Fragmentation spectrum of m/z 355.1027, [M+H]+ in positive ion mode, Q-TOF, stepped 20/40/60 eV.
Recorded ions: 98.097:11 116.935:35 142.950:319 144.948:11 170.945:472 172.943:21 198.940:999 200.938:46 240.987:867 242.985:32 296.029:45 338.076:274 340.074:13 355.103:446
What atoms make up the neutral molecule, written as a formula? C16H23BrN2O2. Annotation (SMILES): CC(C)Oc1cc(Br)cc(C(=O)N2CCC(N)CC2C)c1. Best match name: 1-[3-bromo-5-(propan-2-yloxy)benzoyl]-2-methylpiperidin-4-amine.
